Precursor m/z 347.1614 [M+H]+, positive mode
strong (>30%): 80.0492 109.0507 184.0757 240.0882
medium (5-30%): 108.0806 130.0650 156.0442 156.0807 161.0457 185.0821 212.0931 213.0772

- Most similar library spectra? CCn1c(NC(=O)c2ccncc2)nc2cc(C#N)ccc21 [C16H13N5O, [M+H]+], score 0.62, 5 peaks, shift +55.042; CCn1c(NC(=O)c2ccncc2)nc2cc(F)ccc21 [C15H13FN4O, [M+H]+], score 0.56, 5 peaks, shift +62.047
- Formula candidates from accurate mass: C19H18N6O (-0.2 ppm), C15H29ClF2O2S (-1.0 ppm), C16H27FN2OS2 (-2.2 ppm), C17H28FO2PS (+2.8 ppm), C18H22F4O2 (-4.2 ppm); 34 CHNOPSFCl formulas within 5 ppm
- MolecularFormula: C19H18N6O
- Annotated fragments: 240.0882 C12H10N5O+; 184.0757 C12H10NO+; 80.0492 C5H6N+
- What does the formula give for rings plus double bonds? 14
- Which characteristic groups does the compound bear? amide, benzene ring, pyridine
- Any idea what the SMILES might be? CC1=C(C(=O)Nc2ccccc2C)C(c2cccnc2)n2ncnc2N1
- Instrument: Orbitrap ID-X
- CE: NCE 60
